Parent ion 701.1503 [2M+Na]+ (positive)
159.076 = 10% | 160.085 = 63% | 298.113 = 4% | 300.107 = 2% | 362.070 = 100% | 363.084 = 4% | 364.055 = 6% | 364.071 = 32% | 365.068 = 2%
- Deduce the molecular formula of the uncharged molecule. C15H18ClN3O2S
- Write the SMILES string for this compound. c1(Cl)ccccc1C(C)S(=O)(=O)Cc1nnc(C)n1C1CC1
- Name: 3-{[1-(2-chlorophenyl)ethanesulfonyl]methyl}-4-cyclopropyl-5-methyl-4H-1,2,4-triazole
- Which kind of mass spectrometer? Bruker timsTOF Pro 2
- Collision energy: 40 eV
- CCS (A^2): 252.0
